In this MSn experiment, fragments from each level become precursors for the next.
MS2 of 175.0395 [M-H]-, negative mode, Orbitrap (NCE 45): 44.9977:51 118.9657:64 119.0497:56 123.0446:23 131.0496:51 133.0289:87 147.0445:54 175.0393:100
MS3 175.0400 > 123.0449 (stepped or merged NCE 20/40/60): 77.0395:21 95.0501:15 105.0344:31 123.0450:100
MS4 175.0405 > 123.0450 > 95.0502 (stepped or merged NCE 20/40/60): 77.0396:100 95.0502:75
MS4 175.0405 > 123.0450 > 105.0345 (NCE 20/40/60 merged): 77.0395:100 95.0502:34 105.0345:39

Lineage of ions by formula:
C10H7O3- -(C3O)-> C7H7O2- -(CO)-> C6H7O-
C10H7O3- -(C3O)-> C7H7O2- -(H2O)-> C7H5O-
{"formula": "C10H8O3", "smiles": "Cc1cc(=O)oc2cc(O)ccc12", "name": "4-methylumbelliferone", "reported_from": "Ferula fukanensis"}
